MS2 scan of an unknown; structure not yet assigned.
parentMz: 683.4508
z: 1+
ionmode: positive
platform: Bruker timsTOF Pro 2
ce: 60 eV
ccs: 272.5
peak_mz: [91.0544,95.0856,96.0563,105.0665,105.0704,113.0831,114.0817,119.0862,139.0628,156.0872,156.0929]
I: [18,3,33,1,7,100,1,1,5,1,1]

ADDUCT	[2M+H]+
PRECURSOR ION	C38H55N10O2+
FRAGMENTS	113.0831 C4H9N4+; 96.0563 C4H6N3+; 91.0544 C7H7+
FORMULA	C19H27N5O
GROUPS	urea, benzene ring
SMILES	Cn1cnc(CNC(=O)NC(CC2CCCCC2)c2ccccc2)n1
NAME	1-(2-cyclohexyl-1-phenylethyl)-3-[(1-methyl-1H-1,2,4-triazol-3-yl)methyl]urea
